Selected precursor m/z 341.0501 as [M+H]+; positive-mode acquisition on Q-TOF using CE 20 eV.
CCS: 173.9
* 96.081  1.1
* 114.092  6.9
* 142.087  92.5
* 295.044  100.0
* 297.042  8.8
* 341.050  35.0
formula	C14H17BrN2O3
fragments	295.044 C13H16BrN2O+; 142.087 C7H12NO2+; 114.092 C6H12NO+
groups	carboxylic acid, amide, tertiary amine, benzene ring, pyrrolidine, aryl bromide
smiles	CC1(C(=O)O)CCCN1CC(=O)Nc1ccc(Br)cc1
